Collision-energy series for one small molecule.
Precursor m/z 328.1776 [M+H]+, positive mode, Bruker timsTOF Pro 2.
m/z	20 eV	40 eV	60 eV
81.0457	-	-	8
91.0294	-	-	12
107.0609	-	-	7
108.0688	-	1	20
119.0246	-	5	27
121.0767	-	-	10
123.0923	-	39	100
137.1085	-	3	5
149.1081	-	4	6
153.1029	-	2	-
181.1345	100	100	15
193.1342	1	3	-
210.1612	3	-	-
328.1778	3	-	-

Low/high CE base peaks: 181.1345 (C10H17N2O+) / 123.0923 (C7H11N2+).
Question: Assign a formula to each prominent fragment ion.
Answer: 181.1345 C10H17N2O+; 123.0923 C7H11N2+; 119.0246 C6H3N2O+; 108.0688 C6H8N2+; 91.0294 C5H3N2+
Question: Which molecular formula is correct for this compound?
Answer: C17H21N5O2
Question: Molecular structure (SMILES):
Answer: COCCn1ccnc1C1N(C(=O)c2ccc(C#N)[nH]2)CC1(C)C
